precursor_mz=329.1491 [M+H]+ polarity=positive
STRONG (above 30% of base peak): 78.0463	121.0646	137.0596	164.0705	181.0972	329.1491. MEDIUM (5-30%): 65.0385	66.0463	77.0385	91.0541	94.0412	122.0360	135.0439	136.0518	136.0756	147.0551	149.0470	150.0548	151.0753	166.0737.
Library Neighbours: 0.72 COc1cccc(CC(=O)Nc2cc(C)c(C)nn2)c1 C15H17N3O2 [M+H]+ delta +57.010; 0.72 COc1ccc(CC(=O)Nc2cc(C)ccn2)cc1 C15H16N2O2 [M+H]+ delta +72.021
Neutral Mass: 328.1423
Formula: C18H20N2O4
Fragments: 181.0972 C9H13N2O2+, 121.0646 C8H9O+, 78.0463 C6H6+
Smiles: COc1ccc(CC(=O)NN=Cc2cccc(OC)c2OC)cc1
Instrument: Orbitrap ID-X, MSn scans merged into one pseudo-MS2
Collision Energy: stepped or merged NCE 20/30/40/60
